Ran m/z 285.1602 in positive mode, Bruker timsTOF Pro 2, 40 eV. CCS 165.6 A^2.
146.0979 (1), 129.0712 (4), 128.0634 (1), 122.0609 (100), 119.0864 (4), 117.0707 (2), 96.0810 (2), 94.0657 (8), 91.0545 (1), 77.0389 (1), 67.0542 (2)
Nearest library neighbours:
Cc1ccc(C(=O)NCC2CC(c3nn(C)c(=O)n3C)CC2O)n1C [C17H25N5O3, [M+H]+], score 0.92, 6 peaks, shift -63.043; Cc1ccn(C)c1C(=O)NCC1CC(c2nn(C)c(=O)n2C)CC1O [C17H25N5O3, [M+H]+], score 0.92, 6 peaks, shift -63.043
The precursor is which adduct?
[M+H]+
Formulas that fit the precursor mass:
C17H20N2O2 (+1.6 ppm), C16H25ClO2 (-4.9 ppm), C13H26ClFO3 (-8.9 ppm); 23 CHNOPSFCl formulas within 10 ppm
Which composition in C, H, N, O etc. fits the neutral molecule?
C17H20N2O2
Fragment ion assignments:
129.0712 C10H9+, 122.0609 C7H8NO+, 119.0864 C9H11+, 94.0657 C6H8N+
double_bond_equivalents:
9
Which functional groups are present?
amide; alcohol; benzene ring
Translate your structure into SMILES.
c1ccc2c(c1)C(CO)N(C(=O)c1ccc(C)n1C)CC2
